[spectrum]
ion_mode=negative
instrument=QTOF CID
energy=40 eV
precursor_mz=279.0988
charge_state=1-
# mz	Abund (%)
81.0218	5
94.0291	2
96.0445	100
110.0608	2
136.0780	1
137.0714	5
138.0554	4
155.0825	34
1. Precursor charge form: [M-H]-
2. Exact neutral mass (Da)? 280.1059
3. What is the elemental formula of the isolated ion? C13H15N2O5-
4. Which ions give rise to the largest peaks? 155.0825 C7H11N2O2-, 138.0554 C7H8NO2-, 137.0714 C7H9N2O-, 96.0445 C5H6NO-, 81.0218 C4H3NO-
5. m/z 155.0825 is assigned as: C7H11N2O2-
6. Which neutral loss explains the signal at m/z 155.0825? C6H4O3
7. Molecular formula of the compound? C13H16N2O5
8. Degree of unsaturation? 7
9. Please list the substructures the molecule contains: carboxylic acid, amide, lactam, furan
10. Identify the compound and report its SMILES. CN1CCC(C(=O)NCc2ccc(C(=O)O)o2)CC1=O
